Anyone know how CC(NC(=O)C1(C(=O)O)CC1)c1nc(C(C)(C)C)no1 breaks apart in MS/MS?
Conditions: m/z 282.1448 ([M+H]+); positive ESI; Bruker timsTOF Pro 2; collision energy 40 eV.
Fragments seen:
strong (>30%): 95.0133 113.0239
medium (5-30%): 127.0874 138.0553 153.1032 156.0660
weak (<5%): 69.0339 84.0808 85.0289 112.0394
